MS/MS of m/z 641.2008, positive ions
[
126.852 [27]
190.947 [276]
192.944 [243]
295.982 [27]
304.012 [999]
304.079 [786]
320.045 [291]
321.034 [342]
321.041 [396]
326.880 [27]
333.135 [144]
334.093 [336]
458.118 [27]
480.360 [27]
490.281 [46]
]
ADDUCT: [2M+H]+
NEUTRAL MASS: 320.0972
FORMULA: C16H14F2N2O3
INSTRUMENT: Bruker timsTOF Pro 2
COLLISION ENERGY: 40 eV
CCS: 238.2
